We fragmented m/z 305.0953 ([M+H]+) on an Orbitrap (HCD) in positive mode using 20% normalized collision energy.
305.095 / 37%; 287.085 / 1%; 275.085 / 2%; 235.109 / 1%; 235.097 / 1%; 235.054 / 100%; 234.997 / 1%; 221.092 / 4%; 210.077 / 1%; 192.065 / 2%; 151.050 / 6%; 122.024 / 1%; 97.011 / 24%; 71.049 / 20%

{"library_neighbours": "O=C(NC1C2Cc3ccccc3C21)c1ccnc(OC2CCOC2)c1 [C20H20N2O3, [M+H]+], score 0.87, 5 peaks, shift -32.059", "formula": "C15H16N2O3S", "fragments": "235.054 C11H11N2O2S+; 221.092 C11H13N2O3+; 151.050 C7H7N2O2+; 97.011 C5H5S+; 71.049 C4H7O+", "rdbe": "9", "groups": "amide, pyridine, thiophene", "smiles": "O=C(NCc1cccs1)c1ccnc(OC2CCOC2)c1"}
